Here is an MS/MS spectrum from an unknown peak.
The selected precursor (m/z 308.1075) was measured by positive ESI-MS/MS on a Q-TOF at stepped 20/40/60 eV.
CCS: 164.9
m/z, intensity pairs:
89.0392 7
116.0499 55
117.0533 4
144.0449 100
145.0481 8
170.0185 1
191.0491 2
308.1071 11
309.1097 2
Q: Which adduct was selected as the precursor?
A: [M+H]+
Q: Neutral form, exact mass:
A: 307.0991
Q: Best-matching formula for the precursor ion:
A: C14H18N3O3S+
Q: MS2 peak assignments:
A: 144.0449 C9H6NO+; 116.0499 C8H6N+
Q: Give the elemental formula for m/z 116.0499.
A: C8H6N+
Q: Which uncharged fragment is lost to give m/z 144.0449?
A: C5H12N2O2S
Q: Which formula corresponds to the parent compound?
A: C14H17N3O3S
Q: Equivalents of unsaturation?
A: 8
Q: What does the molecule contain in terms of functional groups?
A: amide, sulfonamide, benzene ring, indole, pyrrolidine
Q: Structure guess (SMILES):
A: NS(=O)(=O)CC1CCN(C(=O)c2cccc3cc[nH]c23)C1
